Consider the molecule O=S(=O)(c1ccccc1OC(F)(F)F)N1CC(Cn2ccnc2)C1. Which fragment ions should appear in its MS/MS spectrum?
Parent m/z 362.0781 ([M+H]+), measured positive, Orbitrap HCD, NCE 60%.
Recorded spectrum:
224.9835 16 C7H4F3O3S+
158.9912 11
158.0174 29
123.0351 100
113.0395 33
111.0238 41
109.0758 97 C6H9N2+
109.0282 7
107.0601 16 C6H7N2+
95.0290 7
92.0254 8
83.0289 8
81.0444 9 C4H5N2+
69.0444 26 C3H5N2+
68.0492 14 C4H6N+
41.0384 6 C3H5+
